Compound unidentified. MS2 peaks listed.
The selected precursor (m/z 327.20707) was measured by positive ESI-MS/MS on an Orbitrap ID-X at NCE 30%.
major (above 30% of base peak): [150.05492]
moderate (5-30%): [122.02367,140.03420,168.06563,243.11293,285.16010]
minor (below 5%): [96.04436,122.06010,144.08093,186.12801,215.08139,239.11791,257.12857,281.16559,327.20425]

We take [M+H]+, so the intact neutral weighs 327.20707 - 1.0073 = 326.1998 Da.
Even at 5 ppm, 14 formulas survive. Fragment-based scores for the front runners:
C12H28ClFN6O +0.2 ppm, 30%
C11H28FN6O2P +0.8 ppm, 32%
C13H26N8S -1.0 ppm, 29%
C20H26N2O2 +1.1 ppm, 91%
C17H27FN2O3 -2.4 ppm, 68%
Top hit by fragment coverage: C20H26N2O2 [+1.1 ppm, RDBE 9]
Reading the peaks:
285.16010 C17H21N2O2+, loss of propene (C3H6)
257.12857 C15H17N2O2+, loss of C5H10
243.11293 C14H15N2O2+, loss of C6H12
150.05492 C8H8NO2+, loss of C12H19N
122.02367 C6H4NO2+, loss of C14H23N
Substructures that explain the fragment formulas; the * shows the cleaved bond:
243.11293 *c1cccc(*)c1NC(=O)c1cccnc1OCC
150.05492 *C(=O)c1cccnc1OCC
122.02367 *Oc1ncccc1C(*)=O
Identity: N-(2,6-diisopropylphenyl)-2-ethoxynicotinamide, C20H26N2O2, structure CCOc1ncccc1C(=O)Nc1c(C(C)C)cccc1C(C)C.
